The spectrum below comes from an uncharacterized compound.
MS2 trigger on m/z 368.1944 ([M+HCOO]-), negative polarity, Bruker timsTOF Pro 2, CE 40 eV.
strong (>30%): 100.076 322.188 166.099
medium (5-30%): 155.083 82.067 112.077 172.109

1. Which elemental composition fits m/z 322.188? C15H24N5O3-
2. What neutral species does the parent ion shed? CH2O2 (formic acid from the adduct) to 322.188
3. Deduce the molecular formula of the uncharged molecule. C15H25N5O3
4. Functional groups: amide, urea, piperidine
5. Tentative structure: Cc1noc(C2CCN(C(=O)NCCC(=O)NC(C)C)CC2)n1
